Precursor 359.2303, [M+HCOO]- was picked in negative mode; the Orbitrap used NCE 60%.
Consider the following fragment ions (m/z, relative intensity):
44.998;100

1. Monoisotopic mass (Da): 314.2318
2. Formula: C15H30N4O3
3. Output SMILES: C(NC(=O)NCCOC)C1CCN(C(=O)NC(C)(C)C)CC1
